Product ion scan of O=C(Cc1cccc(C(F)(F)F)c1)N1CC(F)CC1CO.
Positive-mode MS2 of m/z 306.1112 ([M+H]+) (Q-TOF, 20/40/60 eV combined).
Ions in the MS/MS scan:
# Strong, 30-100%
102.0717; 120.0824; 159.0421; 306.1118
# Medium, 5-30%
82.0658; 109.0450; 288.1013
# Weak, 0-5%
80.0501; 100.0758; 119.0295; 139.0358
CCS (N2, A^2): 164.5
